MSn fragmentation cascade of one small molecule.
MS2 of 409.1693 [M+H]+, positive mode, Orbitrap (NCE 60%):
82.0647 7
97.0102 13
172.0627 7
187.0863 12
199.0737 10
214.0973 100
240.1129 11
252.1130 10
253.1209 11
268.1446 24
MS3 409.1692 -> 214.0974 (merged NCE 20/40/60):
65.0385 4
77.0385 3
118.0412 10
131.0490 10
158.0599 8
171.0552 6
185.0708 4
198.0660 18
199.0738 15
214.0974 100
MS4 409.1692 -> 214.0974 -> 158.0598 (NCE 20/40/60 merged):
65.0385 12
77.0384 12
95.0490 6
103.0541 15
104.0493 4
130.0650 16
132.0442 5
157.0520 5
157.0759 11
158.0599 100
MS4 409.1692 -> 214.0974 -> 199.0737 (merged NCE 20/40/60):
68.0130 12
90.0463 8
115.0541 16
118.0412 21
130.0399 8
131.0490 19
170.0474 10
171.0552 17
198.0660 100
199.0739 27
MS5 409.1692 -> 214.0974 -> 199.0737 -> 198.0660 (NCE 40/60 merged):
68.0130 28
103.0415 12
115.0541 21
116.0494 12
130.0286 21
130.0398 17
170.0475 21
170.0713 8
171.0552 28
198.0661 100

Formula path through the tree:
C22H25N4O2S+ -(C10H13NOS)-> C12H12N3O+ -(C2H4N2)-> C10H8NO+
C22H25N4O2S+ -(C10H13NOS)-> C12H12N3O+ -(CH3)-> C11H9N3O+ -(H)-> C11H8N3O+
Q: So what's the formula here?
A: C22H24N4O2S
Q: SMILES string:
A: COc1ccccc1-c1ccc(N2CCC(NC(=O)Cc3ccsc3)CC2)nn1
